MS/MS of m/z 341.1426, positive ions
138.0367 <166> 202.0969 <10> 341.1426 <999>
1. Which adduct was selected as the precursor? [M+H]+
2. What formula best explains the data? C18H20N4OS
3. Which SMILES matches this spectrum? c1ccc2oc(N3CCN(Cc4csc(C5CC5)n4)CC3)nc2c1
4. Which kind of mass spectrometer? Orbitrap ID-X
5. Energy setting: NCE 20
